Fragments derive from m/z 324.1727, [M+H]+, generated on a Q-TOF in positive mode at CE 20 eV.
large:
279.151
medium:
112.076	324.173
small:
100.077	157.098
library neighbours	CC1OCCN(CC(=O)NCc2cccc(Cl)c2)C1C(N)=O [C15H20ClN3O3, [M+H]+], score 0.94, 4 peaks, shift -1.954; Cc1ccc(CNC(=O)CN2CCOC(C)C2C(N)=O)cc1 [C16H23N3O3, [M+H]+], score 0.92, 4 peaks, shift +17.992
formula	C16H22FN3O3
fragments	279.151 C15H20FN2O2+, 157.098 C7H13N2O2+, 112.076 C6H10NO+
smiles	C(C(=O)NCc1ccc(C)c(F)c1)N1CCOC(C)C1C(N)=O
